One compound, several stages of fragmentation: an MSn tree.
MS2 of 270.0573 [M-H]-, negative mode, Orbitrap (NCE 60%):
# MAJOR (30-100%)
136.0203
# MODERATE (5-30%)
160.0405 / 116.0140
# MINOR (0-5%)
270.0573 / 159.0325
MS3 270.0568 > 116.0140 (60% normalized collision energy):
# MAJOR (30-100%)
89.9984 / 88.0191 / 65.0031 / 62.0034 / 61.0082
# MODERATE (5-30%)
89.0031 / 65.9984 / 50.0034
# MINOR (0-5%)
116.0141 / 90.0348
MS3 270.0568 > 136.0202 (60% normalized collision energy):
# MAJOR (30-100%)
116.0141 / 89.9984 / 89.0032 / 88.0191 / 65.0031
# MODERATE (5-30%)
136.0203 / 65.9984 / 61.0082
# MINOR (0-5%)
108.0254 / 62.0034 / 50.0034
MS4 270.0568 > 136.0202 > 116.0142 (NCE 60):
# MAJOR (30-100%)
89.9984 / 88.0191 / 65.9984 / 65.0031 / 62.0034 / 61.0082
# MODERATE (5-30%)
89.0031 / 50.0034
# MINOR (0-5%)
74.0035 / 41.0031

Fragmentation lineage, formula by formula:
C15H9FNO3- -(C8H7FO2)-> C7H2NO-
1. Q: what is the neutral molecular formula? C15H10FNO3
2. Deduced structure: C=Cc1cc(O)cc2nc(-c3ccc(O)c(F)c3)oc12
3. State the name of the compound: Prinaberel
